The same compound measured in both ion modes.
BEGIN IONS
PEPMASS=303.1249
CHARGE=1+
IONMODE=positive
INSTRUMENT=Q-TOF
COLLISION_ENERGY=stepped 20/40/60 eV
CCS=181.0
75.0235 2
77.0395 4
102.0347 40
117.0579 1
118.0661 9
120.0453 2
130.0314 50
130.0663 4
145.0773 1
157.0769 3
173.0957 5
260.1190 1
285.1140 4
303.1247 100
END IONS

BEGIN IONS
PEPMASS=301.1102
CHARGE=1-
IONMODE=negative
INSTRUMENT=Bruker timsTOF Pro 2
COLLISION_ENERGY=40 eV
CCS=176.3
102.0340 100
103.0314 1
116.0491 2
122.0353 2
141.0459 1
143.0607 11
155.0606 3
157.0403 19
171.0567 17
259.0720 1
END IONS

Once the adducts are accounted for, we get 302.1176 from 303.1249 as [M+H]+; 302.1175 from 301.1102 as [M-H]-.
{"formula": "C18H14N4O", "fragments": "from the [M-H]- precursor, 171.0567 C10H7N2O-, 143.0607 C9H7N2-, 102.0340 C7H4N-", "smiles": "Cc1c(NC(=O)c2ccc(C#N)cc2)cnn1-c1ccccc1", "name": "4-cyano-N-(5-methyl-1-phenyl-1H-pyrazol-4-yl)benzamide"}
